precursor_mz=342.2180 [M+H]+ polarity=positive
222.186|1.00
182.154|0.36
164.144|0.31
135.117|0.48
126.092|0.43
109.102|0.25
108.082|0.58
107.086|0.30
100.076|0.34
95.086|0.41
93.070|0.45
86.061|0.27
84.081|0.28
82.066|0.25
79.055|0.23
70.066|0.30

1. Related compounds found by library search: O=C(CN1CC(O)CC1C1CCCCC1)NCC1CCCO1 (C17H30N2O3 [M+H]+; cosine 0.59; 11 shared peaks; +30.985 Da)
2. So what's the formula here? C20H27N3O2
3. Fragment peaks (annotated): 222.186 C14H24NO+; 135.117 C10H15+; 108.082 C7H10N+
4. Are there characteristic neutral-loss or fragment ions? 70.066 = pyrrolinium (proline/pyrrolidine immonium)
5. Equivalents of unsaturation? 9
6. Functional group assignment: tertiary amine, nitrile, pyridine, pyrrolidine
7. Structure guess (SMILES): N#Cc1ccc(OC2CCN(CC3CCC4(CCCCC4)O3)C2)nc1
8. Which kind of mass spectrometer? Bruker timsTOF Pro 2
9. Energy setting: 40 eV
10. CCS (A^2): 194.6
